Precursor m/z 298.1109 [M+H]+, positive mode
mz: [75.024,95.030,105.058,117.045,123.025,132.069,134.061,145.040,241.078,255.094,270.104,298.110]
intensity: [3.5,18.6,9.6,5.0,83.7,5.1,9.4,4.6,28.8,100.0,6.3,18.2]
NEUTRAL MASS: 297.1026
FORMULA: C15H12FN5O
PRECURSOR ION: C15H13FN5O+
FRAGMENTS: 123.025 C7H4FO+; 95.030 C6H4F+
GROUPS: amide; benzene ring; aryl fluoride
SMILES: Cn1nnnc1-c1cccc(NC(=O)c2ccccc2F)c1
INSTRUMENT: Bruker timsTOF Pro 2
COLLISION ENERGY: 20/40/60 eV combined
CCS: 170.3
